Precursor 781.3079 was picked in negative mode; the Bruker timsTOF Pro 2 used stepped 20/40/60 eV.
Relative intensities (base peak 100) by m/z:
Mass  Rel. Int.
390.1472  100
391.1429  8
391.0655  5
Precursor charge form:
[2M-H]-
MONOISOTOPIC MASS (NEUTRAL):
391.1566
Which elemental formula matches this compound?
C19H25N3O4S
Count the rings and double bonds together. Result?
9
